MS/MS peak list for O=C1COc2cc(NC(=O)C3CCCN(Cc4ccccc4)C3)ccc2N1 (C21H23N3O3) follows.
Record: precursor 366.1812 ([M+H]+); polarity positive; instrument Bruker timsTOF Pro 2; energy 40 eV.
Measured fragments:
> 30 %: [91.0549	174.1286	202.1234]
5–30 %: [84.0816	134.0975]
≤ 5 %: [203.0820	348.1709	366.1823]
Collision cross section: 196.0
